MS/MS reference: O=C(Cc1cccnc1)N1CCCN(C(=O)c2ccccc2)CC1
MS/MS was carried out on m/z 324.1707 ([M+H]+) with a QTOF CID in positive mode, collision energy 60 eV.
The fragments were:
tall (> 30 %)	77.040 [C6H5+], 105.034 [C7H5O+]
medium (5–30 %)	92.050 [C6H6N+], 93.058 [C6H7N+], 120.045 [C7H6NO+]
CCS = 172.2
